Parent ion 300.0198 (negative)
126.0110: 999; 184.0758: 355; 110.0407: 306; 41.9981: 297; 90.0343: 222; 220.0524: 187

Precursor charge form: [M+Cl]-
Uncharged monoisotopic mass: 265.0506
Formulas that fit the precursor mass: C11H14ClF2NS (+0.2 ppm), C13H12ClNO3 (-0.6 ppm), C9H10F3N3OS (+2.8 ppm), C7H13ClN5O2P (+3.2 ppm), C10H13ClFNO4 (-5.0 ppm); 19 CHNOPSFCl formulas within 5 ppm
Formula: C13H12ClNO3
Proposed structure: O=C(O)c1ccc(NC(=O)C2CC=CC2)cc1Cl
Instrument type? Orbitrap ID-X
CE: NCE 60
